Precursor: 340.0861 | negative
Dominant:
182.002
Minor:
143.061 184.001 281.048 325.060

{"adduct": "[M-H]-", "formula": "C18H16ClN3O2", "smiles": "COc1cc(Cl)c(C)cc1NC(=O)c1ccc(-n2cccn2)cc1", "name": "N-(4-chloro-2-methoxy-5-methylphenyl)-4-(1H-pyrazol-1-yl)benzamide", "instrument": "Bruker timsTOF Pro 2", "collision_energy": "40 eV", "ccs": "185.8"}
